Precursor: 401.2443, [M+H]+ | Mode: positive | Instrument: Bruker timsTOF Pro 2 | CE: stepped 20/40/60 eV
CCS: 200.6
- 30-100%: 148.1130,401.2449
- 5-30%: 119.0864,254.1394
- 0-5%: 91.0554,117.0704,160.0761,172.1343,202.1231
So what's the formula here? C23H32N2O4. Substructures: amide; lactam; benzene ring. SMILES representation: Cc1cc(C)c(N2CC(C(=O)N3CCOCC4(CCOCC4)C3)CC2=O)c(C)c1.
